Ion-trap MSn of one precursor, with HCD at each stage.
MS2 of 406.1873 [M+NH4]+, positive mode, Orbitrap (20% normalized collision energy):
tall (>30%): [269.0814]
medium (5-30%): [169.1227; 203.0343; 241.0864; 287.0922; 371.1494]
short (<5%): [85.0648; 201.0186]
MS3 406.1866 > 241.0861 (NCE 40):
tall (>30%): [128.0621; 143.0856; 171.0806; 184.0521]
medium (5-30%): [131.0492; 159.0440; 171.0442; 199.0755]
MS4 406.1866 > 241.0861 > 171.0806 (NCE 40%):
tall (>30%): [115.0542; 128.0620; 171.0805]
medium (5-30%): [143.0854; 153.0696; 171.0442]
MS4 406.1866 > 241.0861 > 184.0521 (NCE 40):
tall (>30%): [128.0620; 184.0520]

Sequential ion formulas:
C21H28NO7+ -(C6H15NO4)-> C15H13O3+ -(C3H5O)-> C12H8O2+
FORMULA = C21H24O7
SMILES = c1(OCC(OC(=O)CC(C)C)C(C)(C)O)c2occc2cc2ccc(=O)oc12
NAME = Heraclenol 2'-O-isovalerate
